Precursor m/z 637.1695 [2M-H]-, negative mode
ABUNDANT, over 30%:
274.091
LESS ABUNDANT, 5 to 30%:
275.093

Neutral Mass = 319.0878
Formula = C16H17NO4S
Fragments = 274.091 C15H16NO2S-
Smiles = O=C(COC1CCCC1)Nc1ccc2sc(C(=O)O)cc2c1
Instrument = Bruker timsTOF Pro 2
Collision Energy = 60 eV
Ccs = 249.0
